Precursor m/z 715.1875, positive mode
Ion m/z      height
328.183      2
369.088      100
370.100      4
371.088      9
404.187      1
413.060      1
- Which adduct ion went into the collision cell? [2M+Na]+
- Formula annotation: C17H18N2O4S
- MS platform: Bruker timsTOF Pro 2
- CE: 20 eV
- Collision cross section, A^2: 261.5
